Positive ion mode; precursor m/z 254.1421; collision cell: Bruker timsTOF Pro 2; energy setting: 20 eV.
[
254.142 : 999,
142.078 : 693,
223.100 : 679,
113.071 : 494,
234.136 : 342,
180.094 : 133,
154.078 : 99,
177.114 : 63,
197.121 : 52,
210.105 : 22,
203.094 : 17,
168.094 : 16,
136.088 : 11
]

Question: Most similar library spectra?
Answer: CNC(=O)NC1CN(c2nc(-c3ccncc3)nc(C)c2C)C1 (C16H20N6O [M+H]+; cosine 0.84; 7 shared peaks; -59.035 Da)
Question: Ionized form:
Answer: [M+H]+
Question: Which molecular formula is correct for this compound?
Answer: C11H16FN5O
Question: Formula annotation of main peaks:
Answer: 223.100 C10H12FN4O+; 142.078 C6H9FN3+; 113.071 C5H9N2O+
Question: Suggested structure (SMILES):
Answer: CCc1ncnc(N2CC(NC(=O)NC)C2)c1F
Question: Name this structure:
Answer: 1-[1-(6-ethyl-5-fluoropyrimidin-4-yl)azetidin-3-yl]-3-methylurea
